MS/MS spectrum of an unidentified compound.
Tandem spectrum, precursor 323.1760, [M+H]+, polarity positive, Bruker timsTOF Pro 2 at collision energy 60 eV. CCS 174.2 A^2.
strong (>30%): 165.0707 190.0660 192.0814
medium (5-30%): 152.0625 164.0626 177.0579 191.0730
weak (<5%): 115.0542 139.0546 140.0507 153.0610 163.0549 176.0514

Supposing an [M+H]+ ion, M works out to 323.1760 - 1.0073 = 322.1687 Da.
Candidate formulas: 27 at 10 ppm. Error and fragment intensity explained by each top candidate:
C11H24FN6O2P +1.5 ppm, 72%
C20H22N2O2 +1.8 ppm, 87%
C13H19FN8O +6.6 ppm, 63%
Fragment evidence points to C20H22N2O2; deviation +1.8 ppm, 11 rings plus double bonds.
Assigned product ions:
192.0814 C14H10N+, loss of C6H13NO2
191.0730 C14H9N+, loss of C6H14NO2
190.0660 C14H8N+, loss of C6H15NO2
177.0579 C13H7N+, loss of C7H16NO2
165.0707 C13H9+, loss of C7H14N2O2
164.0626 C13H8+, loss of C7H15N2O2
152.0625 C12H8+, loss of C8H15N2O2
Substructures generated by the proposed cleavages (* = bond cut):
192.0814 *Cc1ccc(-c2ccccc2C#N)cc1
191.0730 *Cc1ccc(-c2ccccc2C#N)cc1
190.0660 *Cc1ccc(-c2ccccc2C#N)cc1
177.0579 *c1ccc(-c2ccccc2C#N)cc1
The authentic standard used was 4'-{[(2S,4S)-2-(hydroxymethyl)-4-methoxypyrrolidin-1-yl]methyl}-[1,1'-biphenyl]-2-carbonitrile, C20H22N2O2, SMILES COC1CC(CO)N(Cc2ccc(-c3ccccc3C#N)cc2)C1.
